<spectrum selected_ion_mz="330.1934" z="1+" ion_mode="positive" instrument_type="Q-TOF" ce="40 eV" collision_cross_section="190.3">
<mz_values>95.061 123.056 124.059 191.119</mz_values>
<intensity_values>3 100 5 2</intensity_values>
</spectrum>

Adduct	[M+H]+
Formula	C17H23N5O2
Groups	amide, pyrazole
Smiles	CCc1c(C(=O)NCc2noc(C3CC3)n2)cnn1C1CCCC1
